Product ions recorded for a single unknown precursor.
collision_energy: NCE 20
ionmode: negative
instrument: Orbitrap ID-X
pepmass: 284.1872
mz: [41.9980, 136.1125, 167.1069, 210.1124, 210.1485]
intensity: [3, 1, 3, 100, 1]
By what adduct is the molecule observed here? [M-H]-. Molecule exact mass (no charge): 285.1940. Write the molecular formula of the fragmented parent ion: C15H26NO4-. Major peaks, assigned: 167.1069 C10H15O2-. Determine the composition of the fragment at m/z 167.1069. C10H15O2-. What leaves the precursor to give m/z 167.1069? C5H11NO2. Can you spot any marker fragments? 41.9980 = cyanate. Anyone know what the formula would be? C15H27NO4. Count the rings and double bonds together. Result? 3. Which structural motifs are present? carboxylic acid, carbamate. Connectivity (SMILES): CC(C)(C)OC(=O)NC(CCC1CCCCC1)C(=O)O.
